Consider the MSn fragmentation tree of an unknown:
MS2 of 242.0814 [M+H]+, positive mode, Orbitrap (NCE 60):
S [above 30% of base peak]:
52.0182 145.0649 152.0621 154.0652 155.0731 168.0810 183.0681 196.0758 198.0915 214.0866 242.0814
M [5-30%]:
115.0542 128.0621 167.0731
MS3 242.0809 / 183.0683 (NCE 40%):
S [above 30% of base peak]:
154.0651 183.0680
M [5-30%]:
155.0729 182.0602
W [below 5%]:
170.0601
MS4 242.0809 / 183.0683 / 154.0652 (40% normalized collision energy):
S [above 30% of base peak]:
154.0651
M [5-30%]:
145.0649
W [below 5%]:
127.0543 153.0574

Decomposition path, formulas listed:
C14H12NO3+, minus C2H3O2 gives C12H9NO+, minus CHO gives C11H8N+
1. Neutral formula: C14H11NO3
2. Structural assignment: O=C(O)c1cncc(-c2ccc3c(c2)CCO3)c1
